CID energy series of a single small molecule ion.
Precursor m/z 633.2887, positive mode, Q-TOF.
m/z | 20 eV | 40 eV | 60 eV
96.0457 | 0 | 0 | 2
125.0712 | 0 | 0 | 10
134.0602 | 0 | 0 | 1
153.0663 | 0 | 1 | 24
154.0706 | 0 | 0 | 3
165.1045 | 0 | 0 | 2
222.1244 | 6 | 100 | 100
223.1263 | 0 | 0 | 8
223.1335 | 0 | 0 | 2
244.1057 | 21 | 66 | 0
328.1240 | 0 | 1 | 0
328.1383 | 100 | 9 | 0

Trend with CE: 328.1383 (C14H19N5NaO3+) dominant early, 222.1244 (C11H16N3O2+) dominant late.
How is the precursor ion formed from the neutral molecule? [2M+Na]+. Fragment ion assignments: 328.1383 C14H19N5NaO3+, 244.1057 C11H15N3NaO2+, 222.1244 C11H16N3O2+, 153.0663 C7H9N2O2+, 125.0712 C6H9N2O+. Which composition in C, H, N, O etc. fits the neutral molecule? C14H19N5O3. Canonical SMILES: C1CCN(Cc2cc(=O)n(C)c(=O)n2C)C1c1noc(C)n1.
